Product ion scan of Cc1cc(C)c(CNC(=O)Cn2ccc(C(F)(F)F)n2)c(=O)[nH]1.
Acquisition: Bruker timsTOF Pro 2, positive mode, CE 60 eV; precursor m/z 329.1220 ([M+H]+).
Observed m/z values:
77.039 6
79.054 8
80.049 11 C5H6N+
81.070 6
91.054 11
92.050 13 C6H6N+
93.057 67
106.066 12 C7H8N+
107.073 16
108.081 96 C7H10N+
124.076 5 C7H10NO+
136.076 100 C8H10NO+
